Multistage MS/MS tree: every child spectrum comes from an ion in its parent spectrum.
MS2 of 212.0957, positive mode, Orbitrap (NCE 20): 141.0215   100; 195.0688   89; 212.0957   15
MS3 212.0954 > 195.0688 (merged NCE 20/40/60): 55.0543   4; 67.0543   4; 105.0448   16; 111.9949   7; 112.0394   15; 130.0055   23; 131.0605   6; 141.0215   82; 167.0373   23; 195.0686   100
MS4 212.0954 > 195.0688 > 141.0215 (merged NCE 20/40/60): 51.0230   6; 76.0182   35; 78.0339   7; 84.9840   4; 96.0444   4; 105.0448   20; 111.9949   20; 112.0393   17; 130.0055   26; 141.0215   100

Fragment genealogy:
C10H15ClN3+ -(H3N)-> C10H12ClN2+ -(C4H6)-> C6H6ClN2+
{"adduct": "[M+H]+", "formula": "C10H14ClN3", "smiles": "C1CN(c2cccc(Cl)n2)CCC1N"}
